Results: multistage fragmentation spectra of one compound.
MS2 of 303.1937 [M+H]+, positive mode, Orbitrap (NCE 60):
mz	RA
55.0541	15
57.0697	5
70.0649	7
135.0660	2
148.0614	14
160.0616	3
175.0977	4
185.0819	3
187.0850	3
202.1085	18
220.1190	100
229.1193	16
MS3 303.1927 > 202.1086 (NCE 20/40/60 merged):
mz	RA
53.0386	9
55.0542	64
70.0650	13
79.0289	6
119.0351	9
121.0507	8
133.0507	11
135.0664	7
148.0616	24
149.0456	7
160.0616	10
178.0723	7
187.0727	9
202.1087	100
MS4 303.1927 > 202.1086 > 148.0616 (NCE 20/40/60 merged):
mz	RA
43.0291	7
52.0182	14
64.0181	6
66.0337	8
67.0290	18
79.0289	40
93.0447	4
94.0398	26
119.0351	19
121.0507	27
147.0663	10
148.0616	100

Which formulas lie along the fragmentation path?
C15H23N6O+ -(C5H11NO)-> C10H12N5+ -(C4H6)-> C6H6N5+
- Empirical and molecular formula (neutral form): C15H22N6O
- 2D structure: CC(C)CNC(=O)c1nc(N2CCCC2)c2cnn(C)c2n1
